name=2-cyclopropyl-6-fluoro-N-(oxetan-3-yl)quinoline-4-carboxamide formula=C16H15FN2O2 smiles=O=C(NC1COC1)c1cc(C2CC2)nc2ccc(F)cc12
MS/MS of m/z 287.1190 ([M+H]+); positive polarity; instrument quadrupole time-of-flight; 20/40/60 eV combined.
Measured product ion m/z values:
287.1195 100 C16H16FN2O2+
187.0793 39 C12H10FN+
229.1140 37 C14H14FN2+
202.1032 31
186.0717 29 C12H9FN+
201.0949 15
172.0565 13 C11H7FN+
185.0634 13 C12H8FN+
257.1084 8 C15H14FN2O+
161.0639 8 C10H8FN+
160.0563 6 C10H7FN+
174.0714 5 C11H9FN+
146.0407 5 C9H5FN+
200.0865 4
134.0405 4
133.0452 4
256.1009 4 C15H13FN2O+
231.0930 3 C13H12FN2O+
212.0867 3
158.0403 3 C10H5FN+
Collision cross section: 171.0
